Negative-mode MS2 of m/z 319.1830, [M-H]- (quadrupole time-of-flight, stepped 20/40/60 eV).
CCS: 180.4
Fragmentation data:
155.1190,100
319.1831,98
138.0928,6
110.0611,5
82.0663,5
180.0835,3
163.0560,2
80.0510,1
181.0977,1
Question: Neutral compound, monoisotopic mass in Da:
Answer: 320.1900
Question: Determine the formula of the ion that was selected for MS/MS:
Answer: C18H24FN2O2-
Question: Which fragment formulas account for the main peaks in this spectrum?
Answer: 180.0835 C10H11FNO-; 155.1190 C8H15N2O-; 138.0928 C8H12NO-; 110.0611 C6H8NO-; 82.0663 C5H8N-
Question: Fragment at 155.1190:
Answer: C8H15N2O-
Question: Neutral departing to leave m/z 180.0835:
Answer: C8H13NO
Question: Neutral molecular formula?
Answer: C18H25FN2O2
Question: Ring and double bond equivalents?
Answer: 7
Question: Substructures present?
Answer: amide; benzene ring; aryl fluoride
Question: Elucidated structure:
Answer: CCNC(=O)C1(NC(=O)CC(C)c2cccc(F)c2)CCCC1
